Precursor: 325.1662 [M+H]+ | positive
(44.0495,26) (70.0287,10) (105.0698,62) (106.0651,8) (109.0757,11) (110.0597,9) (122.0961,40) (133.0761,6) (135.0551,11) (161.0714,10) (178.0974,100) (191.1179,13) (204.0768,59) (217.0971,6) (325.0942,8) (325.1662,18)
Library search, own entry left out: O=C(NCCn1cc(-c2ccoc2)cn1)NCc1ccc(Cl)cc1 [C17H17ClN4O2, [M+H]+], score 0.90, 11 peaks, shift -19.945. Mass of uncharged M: 324.1586. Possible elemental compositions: C9H22FN8O2P (+0.6 ppm), C18H20N4O2 (+0.9 ppm), C14H25FO7 (+1.5 ppm), C13H20F4N4O (+4.9 ppm); 17 CHNOPSFCl formulas within 5 ppm. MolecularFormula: C18H20N4O2. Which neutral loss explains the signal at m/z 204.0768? C8H11N. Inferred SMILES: O=C(NCCc1ccccc1)NCCn1cc(-c2ccco2)cn1. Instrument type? Orbitrap ID-X. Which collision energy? stepped or merged NCE 15/20/60.
